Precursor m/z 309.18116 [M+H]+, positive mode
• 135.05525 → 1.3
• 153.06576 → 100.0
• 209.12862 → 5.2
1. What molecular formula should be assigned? C16H24N2O4
2. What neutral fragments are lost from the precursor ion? C5H8O2 (a Boc group, as isobutene + CO2) to 209.12862
3. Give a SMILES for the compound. O=C(OC(C)(C)C)N(C(=O)OC(C)(C)C)c1cccc(C)n1
4. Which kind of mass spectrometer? Orbitrap ID-X
5. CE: NCE 15%
